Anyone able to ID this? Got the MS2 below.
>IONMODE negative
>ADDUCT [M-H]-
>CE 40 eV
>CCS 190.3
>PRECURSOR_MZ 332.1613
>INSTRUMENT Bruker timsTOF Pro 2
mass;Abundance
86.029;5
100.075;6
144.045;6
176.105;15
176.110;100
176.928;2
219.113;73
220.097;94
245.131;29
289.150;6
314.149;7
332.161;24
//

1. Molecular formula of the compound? C17H23N3O4
2. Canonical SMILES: CC(C)(C)C(=O)Nc1cccc(C(=O)N2CCOC(C(N)=O)C2)c1
